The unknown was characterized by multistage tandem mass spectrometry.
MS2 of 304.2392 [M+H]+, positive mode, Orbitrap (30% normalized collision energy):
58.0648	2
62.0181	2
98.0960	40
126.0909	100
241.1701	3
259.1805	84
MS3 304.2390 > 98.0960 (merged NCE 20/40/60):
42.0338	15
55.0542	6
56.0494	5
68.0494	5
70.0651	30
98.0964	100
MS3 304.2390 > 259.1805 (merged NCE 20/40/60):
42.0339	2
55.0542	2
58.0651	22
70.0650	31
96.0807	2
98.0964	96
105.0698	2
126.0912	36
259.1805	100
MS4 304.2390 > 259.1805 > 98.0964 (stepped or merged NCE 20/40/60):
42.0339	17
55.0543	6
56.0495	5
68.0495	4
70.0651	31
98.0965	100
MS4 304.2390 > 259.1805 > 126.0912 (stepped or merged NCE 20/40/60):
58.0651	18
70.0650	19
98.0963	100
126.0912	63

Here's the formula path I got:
C18H30N3O+ -(C12H18N2O)-> C6H12N+
C18H30N3O+ -(C2H7N)-> C16H23N2O+ -(C10H11NO)-> C6H12N+
C18H30N3O+ -(C2H7N)-> C16H23N2O+ -(C9H11N)-> C7H12NO+
Formula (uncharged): C18H29N3O
Any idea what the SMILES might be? Cc1ccc(C(CNC(=O)C2CCCN(C)C2)N(C)C)cc1
